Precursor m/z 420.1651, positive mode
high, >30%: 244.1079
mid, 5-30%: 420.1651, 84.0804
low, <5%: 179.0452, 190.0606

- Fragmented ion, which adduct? [M+H]+
- Theoretical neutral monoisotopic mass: 419.1569
- Possible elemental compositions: C20H20F3N5O2 (+2.2 ppm), C18H25N7OS2 (+3.9 ppm), C15H21ClF3N9 (+4.2 ppm), C14H23ClFN9O3 (-4.3 ppm), C17H33Cl2FNO3P (+4.6 ppm); 74 CHNOPSFCl formulas within 5 ppm
- What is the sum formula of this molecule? C20H20F3N5O2
- Top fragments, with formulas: 244.1079 C13H14N3O2+, 190.0606 C9H8N3O2+, 84.0804 C5H10N+
- Structure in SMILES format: CN(c1ncccc1C(F)(F)F)C1CCCN(C(=O)c2cc(-c3ccco3)[nH]n2)C1
- MS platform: Orbitrap ID-X
- Which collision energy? NCE 20
